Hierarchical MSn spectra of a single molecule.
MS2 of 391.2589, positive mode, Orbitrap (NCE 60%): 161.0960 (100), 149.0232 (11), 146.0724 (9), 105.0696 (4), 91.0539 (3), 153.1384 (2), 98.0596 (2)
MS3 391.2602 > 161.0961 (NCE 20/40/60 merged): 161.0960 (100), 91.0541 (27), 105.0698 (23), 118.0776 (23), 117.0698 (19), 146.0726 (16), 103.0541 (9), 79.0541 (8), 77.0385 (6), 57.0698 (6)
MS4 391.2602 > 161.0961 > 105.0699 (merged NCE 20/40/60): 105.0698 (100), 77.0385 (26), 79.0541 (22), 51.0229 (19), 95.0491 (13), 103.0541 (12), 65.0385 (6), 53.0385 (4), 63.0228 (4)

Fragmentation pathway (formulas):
C22H35N2O4+ -(C11H22N2O3)-> C11H13O+ -(C3H4O)-> C8H9+
Adduct: [M+H]+
Formula: C22H34N2O4
Smiles: COC(=O)C(CC(C)C)NC(=O)CCCNC(=O)c1ccc(C(C)(C)C)cc1
